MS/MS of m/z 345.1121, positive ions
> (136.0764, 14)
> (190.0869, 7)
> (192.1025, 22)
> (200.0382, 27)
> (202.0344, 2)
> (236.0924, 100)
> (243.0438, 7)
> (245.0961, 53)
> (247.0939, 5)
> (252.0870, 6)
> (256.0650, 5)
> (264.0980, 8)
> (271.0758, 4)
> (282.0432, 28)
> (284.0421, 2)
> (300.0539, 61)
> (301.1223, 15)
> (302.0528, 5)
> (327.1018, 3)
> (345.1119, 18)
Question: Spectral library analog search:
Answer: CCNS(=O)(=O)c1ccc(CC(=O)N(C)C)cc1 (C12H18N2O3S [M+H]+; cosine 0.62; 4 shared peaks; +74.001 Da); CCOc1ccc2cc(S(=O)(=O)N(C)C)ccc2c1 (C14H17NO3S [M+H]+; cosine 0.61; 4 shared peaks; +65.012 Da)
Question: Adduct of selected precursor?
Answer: [M+H]+
Question: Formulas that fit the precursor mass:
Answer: C14H20N2O6S (+1.8 ppm), C11H19ClF2N4O4 (-4.3 ppm), C14H18ClF5N2 (-8.8 ppm); 90 CHNOPSFCl formulas within 10 ppm
Question: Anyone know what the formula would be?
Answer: C14H20N2O6S
Question: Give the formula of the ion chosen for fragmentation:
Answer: C14H21N2O6S+
Question: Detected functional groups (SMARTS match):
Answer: carboxylic acid, amide, sulfonamide, benzene ring
Question: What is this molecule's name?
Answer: 2-{[5-(dimethylsulfamoyl)-2-ethoxyphenyl]carbamoyl}-2-methylacetic acid
Question: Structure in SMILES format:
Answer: CCOc1ccc(S(=O)(=O)N(C)C)cc1NC(=O)C(C)C(=O)O
Question: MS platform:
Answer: Bruker timsTOF Pro 2
Question: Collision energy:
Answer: 20 eV
Question: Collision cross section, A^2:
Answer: 179.2
